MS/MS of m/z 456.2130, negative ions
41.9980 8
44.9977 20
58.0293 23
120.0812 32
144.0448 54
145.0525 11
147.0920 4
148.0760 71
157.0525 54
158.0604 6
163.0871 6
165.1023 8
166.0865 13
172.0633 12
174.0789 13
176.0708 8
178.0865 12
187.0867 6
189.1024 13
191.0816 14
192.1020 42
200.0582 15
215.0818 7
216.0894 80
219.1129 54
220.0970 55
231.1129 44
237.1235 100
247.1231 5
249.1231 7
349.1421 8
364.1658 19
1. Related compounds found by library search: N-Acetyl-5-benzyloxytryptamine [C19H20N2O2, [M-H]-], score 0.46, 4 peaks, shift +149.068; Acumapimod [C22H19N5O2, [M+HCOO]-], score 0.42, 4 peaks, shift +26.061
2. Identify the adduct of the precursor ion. [M+HCOO]-
3. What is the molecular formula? C23H29N3O4
4. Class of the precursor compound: Organoheterocyclic compounds / Indoles and derivatives
5. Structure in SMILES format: CCOC(=O)c1c(C)[nH]c(CCC(=O)NCCc2c[nH]c3ccc(OC)cc23)c1C
6. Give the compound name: ETHYL 5-(2-{[2-(5-METHOXY-1H-INDOL-3-YL)ETHYL]CARBAMOYL}ETHYL)-2,4-DIMETHYL-1H-PYRROLE-3-CARBOXYLATE
7. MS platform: Orbitrap ID-X
8. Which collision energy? 60% (normalized)
